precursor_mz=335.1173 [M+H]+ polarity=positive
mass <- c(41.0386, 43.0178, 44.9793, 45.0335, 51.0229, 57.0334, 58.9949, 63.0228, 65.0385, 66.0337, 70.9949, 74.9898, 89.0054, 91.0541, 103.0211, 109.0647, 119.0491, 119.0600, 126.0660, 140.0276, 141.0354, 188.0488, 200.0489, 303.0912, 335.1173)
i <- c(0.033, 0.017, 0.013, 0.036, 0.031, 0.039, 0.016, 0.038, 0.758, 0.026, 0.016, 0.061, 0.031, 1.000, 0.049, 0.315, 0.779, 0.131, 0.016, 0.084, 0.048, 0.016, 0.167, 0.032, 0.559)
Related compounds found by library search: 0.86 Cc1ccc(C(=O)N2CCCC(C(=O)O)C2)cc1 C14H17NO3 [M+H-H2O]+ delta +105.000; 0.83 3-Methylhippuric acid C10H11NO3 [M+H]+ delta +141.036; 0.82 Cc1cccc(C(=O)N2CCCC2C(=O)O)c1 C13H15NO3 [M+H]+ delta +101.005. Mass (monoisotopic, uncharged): 334.1100. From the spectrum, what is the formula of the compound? C15H18N4O3S. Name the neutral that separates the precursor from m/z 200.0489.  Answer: C8H9NO. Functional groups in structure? ester; amide; methoxy; thioether; benzene ring. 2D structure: O=C(CSc1nnc(CNC(=O)c2cccc(C)c2)n1C)OC. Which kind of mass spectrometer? Orbitrap ID-X, MSn scans merged into one pseudo-MS2. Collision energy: merged NCE 20/30/40/60.
